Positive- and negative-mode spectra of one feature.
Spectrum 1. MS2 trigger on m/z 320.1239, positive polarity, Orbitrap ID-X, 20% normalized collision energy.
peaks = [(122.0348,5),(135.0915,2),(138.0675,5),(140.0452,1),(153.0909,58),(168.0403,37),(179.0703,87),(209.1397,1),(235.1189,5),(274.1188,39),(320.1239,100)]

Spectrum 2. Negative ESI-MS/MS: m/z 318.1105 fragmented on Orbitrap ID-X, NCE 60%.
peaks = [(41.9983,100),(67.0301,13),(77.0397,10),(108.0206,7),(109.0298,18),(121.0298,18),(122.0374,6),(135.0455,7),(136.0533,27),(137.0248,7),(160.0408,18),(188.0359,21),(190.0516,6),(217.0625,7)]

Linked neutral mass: 319.1166 from 320.1239 as [M+H]+, 319.1178 from 318.1105 as [M-H]-
Question: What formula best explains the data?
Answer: C15H17N3O5
Question: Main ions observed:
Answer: from the [M+H]+ precursor, 274.1188 C14H16N3O3+; 179.0703 C10H11O3+; 168.0403 C6H6N3O3+; 153.0909 C9H13O2+; 138.0675 C8H10O2+
Question: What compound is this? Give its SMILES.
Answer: COc1cc(C(=O)Nc2cnn(CC(=O)O)c2)cc(OC)c1C
